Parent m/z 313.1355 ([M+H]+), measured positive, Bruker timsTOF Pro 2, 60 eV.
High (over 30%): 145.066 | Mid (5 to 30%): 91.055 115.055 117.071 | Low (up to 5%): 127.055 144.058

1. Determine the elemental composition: C18H17FN2O2
2. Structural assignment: CC12CC(NC(=O)N1Cc1ccccc1F)c1ccccc1O2
